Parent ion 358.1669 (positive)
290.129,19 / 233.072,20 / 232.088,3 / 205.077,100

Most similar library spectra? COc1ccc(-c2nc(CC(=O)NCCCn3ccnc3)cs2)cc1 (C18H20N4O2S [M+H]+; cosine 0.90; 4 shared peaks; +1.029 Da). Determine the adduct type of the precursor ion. [M+H]+. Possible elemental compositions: C21H19N5O (+1.9 ppm), C18H23N5OS (-7.6 ppm), C14H24N5O4P (+8.5 ppm), C13H20FN7O4 (+9.9 ppm); 53 CHNOPSFCl formulas within 10 ppm. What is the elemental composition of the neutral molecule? C21H19N5O. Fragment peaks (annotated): 290.129 C18H16N3O+, 233.072 C15H9N2O+, 232.088 C15H10N3+, 205.077 C14H9N2+. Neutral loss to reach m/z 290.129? C3H4N2. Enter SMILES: CC(Cn1cccn1)NC(=O)c1cc(-c2cccnc2)nc2ccccc12. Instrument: Bruker timsTOF Pro 2. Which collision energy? 40 eV. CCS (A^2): 193.5.
